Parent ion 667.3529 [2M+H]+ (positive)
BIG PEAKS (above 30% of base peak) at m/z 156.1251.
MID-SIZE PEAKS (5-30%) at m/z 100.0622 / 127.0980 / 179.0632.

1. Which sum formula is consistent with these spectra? C17H24ClN5
2. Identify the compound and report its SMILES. CCCCn1nnnc1CNC1(c2ccc(Cl)cc2)CCCC1
3. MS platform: Bruker timsTOF Pro 2
4. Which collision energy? 20/40/60 eV combined
5. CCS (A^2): 254.9
